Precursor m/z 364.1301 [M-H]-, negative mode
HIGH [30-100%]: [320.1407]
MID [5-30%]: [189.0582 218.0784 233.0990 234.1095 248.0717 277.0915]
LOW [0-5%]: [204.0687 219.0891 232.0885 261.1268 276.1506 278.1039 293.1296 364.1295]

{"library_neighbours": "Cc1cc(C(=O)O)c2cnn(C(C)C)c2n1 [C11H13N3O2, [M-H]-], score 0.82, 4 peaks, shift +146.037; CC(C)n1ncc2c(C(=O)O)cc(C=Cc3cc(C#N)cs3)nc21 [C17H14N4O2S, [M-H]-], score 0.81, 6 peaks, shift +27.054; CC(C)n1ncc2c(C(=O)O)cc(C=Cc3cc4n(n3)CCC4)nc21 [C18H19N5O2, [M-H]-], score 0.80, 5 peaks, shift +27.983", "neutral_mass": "365.1376", "candidate_formulas": "C20H19N3O4 (-0.5 ppm), C11H25ClFN3O7 (+2.4 ppm), C13H21F6N3S (+3.7 ppm), C21H15N7 (-4.2 ppm), C9H25Cl2N7O4 (+7.9 ppm); 86 CHNOPSFCl formulas within 10 ppm", "formula": "C20H19N3O4", "fragments": "320.1407 C19H18N3O2-", "neutral_losses": "CO2 (carbon dioxide) to 320.1407", "smiles": "COC(=O)c1ccc(C=Cc2cc(C(=O)O)c3cnn(C(C)C)c3n2)cc1", "instrument": "Bruker timsTOF Pro 2", "collision_energy": "20/40/60 eV combined", "ccs": "205.3"}
